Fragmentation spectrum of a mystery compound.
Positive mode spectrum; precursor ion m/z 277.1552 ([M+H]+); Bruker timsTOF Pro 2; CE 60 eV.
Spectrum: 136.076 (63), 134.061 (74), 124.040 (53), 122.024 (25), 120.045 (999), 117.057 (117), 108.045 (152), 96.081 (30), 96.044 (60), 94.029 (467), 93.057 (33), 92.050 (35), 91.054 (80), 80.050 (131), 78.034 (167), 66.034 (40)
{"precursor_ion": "C15H21N2O3+", "formula": "C15H20N2O3", "groups": "amide; alcohol; pyridine; pyrrolidine", "smiles": "OC1CN(C(=O)c2ncccc2OCCC)CC12CC2", "name": "5-(3-propoxypyridine-2-carbonyl)-5-azaspiro[2.4]heptan-7-ol"}
